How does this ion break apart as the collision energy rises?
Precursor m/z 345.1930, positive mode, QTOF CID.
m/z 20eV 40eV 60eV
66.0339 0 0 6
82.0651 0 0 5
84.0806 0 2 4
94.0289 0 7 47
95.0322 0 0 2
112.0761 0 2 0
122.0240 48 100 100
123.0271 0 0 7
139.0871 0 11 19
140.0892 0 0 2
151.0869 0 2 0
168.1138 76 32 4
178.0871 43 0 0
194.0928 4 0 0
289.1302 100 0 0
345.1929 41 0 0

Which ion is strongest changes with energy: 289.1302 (C14H17N4O3+) at the low end, 122.0240 (C6H4NO2+) at the high end.
{"adduct": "[M+H]+", "fragments": "289.1302 C14H17N4O3+; 178.0871 C10H12NO2+; 168.1138 C8H14N3O+; 139.0871 C7H11N2O+; 122.0240 C6H4NO2+; 94.0289 C5H4NO+", "formula": "C18H24N4O3", "smiles": "Cc1noc(C2CCCN(C(=O)c3ccc(OCC(C)C)nc3)C2)n1"}
